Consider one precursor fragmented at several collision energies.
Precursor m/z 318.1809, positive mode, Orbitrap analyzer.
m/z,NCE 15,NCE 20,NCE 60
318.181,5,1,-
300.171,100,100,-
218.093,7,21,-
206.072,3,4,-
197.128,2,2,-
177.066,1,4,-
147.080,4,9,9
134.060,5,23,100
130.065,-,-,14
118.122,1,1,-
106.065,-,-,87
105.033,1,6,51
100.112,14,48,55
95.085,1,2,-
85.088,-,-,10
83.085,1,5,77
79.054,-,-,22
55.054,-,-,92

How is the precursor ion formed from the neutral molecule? [M+H]+
Assign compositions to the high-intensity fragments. 300.171 C17H22N3O2+, 218.093 C11H12N3O2+, 130.065 C9H8N+, 106.065 C7H8N+, 100.112 C6H14N+, 83.085 C6H11+, 79.054 C6H7+, 55.054 C4H7+
Assigned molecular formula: C17H23N3O3
Which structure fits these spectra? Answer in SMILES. Cc1noc(-c2ccccc2)c1NC(=O)NC(C)(C)C(C)(C)O
